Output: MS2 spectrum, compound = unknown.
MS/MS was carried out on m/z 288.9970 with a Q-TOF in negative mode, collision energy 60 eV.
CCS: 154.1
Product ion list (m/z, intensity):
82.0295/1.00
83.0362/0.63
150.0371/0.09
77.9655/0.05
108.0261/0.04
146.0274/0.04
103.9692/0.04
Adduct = [M-H]-
Neutral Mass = 290.0041
Fragments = 83.0362 C2H3N4-, 77.9655 NO2S-
Formula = C9H8ClFN4O2S
Rdbe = 7
Smiles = Cc1cc(S(=O)(=O)Nc2nnc[nH]2)c(Cl)cc1F
